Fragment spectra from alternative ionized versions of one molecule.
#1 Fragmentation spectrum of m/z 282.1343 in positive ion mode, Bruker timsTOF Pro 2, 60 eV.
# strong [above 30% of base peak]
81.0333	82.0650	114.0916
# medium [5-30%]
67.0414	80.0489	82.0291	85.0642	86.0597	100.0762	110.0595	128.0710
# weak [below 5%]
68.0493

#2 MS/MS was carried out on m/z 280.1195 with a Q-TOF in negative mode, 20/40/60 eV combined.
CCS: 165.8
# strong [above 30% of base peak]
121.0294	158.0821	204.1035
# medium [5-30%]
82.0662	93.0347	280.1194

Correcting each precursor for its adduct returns 281.1270 from 282.1343 as [M+H]+, 281.1268 from 280.1195 as [M-H]-.
1. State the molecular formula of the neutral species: C14H19NO5
2. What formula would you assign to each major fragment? from the [M+H]+ precursor, 114.0916 C6H12NO+, 110.0595 C6H8NO+, 82.0650 C5H8N+, 81.0333 C5H5O+, 80.0489 C5H6N+
3. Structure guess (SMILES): COCC1(C(=O)O)CCCN1C(=O)CCc1ccco1
